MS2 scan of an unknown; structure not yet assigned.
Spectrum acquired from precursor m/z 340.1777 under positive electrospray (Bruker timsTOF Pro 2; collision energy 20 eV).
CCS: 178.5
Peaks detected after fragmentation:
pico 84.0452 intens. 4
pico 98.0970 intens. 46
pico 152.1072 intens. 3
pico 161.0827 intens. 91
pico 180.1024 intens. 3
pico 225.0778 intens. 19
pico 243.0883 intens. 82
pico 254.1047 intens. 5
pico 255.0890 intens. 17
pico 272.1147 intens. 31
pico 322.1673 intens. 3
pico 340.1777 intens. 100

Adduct [M+H]+ -> M = 340.1777 - 1.0073 = 339.1704 Da
Mass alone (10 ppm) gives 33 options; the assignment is C18H21N5O2, error +2.6 ppm, RDBE 11.
Annotated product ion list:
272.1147 C13H14N5O2+, loss of C5H8
255.0890 C13H11N4O2+, loss of C5H11N
254.1047 C13H12N5O+, loss of C5H10O
243.0883 C12H11N4O2+, loss of C6H11N
225.0778 C12H9N4O+, loss of C6H13NO
161.0827 C8H9N4+, loss of C10H13NO2
98.0970 C6H12N+, loss of C12H10N4O2
Rough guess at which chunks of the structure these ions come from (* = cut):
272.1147 *N1CC(C(=O)Nc2ccccc2-c2nnc[nH]2)CC1=O
255.0890 *CC(CC(*)=O)C(=O)Nc1ccccc1-c1nnc[nH]1
243.0883 *C(=O)CC(*)C(=O)Nc1ccccc1-c1nnc[nH]1
225.0778 *CC(C*)C(=O)Nc1ccccc1-c1nnc[nH]1
With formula C18H21N5O2, the structure that explains the spectrum is O=C(Nc1ccccc1-c1nnc[nH]1)C1CC(=O)N(C2CCCC2)C1.
FYI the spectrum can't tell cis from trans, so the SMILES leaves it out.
